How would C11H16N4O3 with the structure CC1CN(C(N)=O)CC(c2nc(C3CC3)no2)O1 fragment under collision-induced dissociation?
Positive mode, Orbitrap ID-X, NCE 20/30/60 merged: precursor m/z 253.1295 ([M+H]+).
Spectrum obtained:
#Product m/z;RelativeIntensity
41.039;0.135
56.013;0.313
58.065;0.066
70.065;0.057
72.081;0.137
84.044;0.075
98.060;0.180
100.076;0.144
101.071;0.073
109.040;1.000
125.071;0.056
126.055;0.110
165.102;0.108
178.098;0.146
180.077;0.073
180.113;0.072
208.108;0.417
210.124;0.051
236.103;0.618
253.130;0.331
